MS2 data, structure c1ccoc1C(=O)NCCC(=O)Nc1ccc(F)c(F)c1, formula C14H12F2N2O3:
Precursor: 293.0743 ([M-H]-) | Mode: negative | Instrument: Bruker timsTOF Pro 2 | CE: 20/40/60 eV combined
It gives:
88.019 (7, C6H2N-), 108.026 (4, C6H3FN-), 110.025 (5, C5H4NO2-), 128.032 (100, C6H4F2N-), 170.042 (3, C8H6F2NO-), 182.042 (29, C9H6F2NO-), 225.048 (3, C10H7F2N2O2-), 293.074 (29, C14H11F2N2O3-)
